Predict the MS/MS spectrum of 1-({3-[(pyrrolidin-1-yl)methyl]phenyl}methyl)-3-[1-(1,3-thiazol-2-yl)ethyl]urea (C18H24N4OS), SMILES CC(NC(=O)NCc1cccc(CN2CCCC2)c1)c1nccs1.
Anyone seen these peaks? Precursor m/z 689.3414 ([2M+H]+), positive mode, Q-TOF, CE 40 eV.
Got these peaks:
>30% | 345.1752
5-30% | 112.0221,129.0484,217.1350
<5% | 191.1533
